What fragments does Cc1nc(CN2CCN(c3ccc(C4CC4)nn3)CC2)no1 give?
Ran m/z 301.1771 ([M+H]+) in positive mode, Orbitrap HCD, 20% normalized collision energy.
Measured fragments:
{"ms2": [[82.0648, 4, "C5H8N+"], [136.0866, 6, "C7H10N3+"], [162.1023, 39, "C9H12N3+"], [188.1178, 5, "C11H14N3+"], [217.1445, 32, "C12H17N4+"], [301.1769, 100, "C15H21N6O+"]]}
